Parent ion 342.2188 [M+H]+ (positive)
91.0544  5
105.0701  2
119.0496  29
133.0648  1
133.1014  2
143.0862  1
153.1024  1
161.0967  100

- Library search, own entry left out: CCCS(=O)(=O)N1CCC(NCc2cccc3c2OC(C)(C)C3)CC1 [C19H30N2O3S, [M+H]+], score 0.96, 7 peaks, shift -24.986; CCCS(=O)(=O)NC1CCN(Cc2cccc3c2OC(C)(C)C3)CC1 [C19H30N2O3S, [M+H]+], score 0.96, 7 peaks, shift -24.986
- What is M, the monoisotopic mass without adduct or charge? 341.2103
- Formulas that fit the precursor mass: C17H28FN3O3 (+0.2 ppm), C18H32NO3P (-1.3 ppm), C20H27N3O2 (+3.5 ppm), C10H25F2N9O2 (+4.7 ppm); 28 CHNOPSFCl formulas within 10 ppm
- What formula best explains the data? C20H27N3O2
- From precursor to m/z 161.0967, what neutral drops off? C9H15N3O
- Proposed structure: Cn1cc(C2OCCC2CNCc2cccc3c2OC(C)(C)C3)cn1
- Best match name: [(2,2-dimethyl-2,3-dihydro-1-benzofuran-7-yl)methyl]({[2-(1-methyl-1H-pyrazol-4-yl)oxolan-3-yl]methyl})amine
- MS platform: Bruker timsTOF Pro 2
- Which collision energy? 40 eV
- CCS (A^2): 183.3
